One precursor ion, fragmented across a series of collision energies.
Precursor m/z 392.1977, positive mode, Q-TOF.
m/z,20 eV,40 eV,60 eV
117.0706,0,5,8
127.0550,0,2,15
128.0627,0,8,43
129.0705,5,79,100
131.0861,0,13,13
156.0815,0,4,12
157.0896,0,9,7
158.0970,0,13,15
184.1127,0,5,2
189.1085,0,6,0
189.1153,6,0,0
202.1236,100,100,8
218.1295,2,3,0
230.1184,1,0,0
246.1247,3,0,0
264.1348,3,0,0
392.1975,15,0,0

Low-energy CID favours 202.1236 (C13H16NO+), whereas high-energy CID favours 129.0705 (C10H9+).
Ionized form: [M+H]+. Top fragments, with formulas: 202.1236 C13H16NO+, 158.0970 C11H12N+, 156.0815 C11H10N+, 131.0861 C10H11+, 129.0705 C10H9+, 128.0627 C10H8+, 127.0550 C10H7+. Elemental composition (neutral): C23H25N3O3. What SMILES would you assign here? CCOc1ccc(-c2noc(CN3CCOC4(CCc5ccccc54)C3)n2)cc1.
